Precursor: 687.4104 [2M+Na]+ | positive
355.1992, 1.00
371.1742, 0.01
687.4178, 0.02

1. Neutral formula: C19H28N2O3
2. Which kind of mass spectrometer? Bruker timsTOF Pro 2
3. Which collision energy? 20 eV
4. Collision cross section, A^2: 282.2
